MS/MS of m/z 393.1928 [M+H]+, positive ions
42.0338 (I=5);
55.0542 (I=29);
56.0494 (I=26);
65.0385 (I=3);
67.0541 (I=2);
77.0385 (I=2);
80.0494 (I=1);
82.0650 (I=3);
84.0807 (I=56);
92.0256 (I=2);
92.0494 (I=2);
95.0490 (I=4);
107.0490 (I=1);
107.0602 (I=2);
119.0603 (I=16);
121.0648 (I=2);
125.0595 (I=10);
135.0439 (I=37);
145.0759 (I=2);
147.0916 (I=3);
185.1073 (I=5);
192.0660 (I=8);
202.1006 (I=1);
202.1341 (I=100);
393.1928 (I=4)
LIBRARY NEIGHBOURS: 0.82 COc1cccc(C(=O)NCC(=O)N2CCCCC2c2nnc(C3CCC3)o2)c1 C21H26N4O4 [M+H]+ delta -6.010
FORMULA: C22H24N4O3
FRAGMENTS: 202.1341 C12H16N3+, 135.0439 C8H7O2+, 84.0807 C5H10N+
DIAGNOSTIC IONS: 135.0439 = methylenedioxybenzyl or methoxybenzoyl, 84.0807 = tetrahydropyridinium (piperidine type)
GROUPS: amide, methoxy, benzene ring, pyridine, piperidine
SMILES: COc1cccc(C(=O)NCC(=O)N2CCC(c3c[nH]c4ncccc34)CC2)c1
INSTRUMENT: Orbitrap ID-X, MSn scans merged into one pseudo-MS2
COLLISION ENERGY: NCE 15/20/40/60 merged
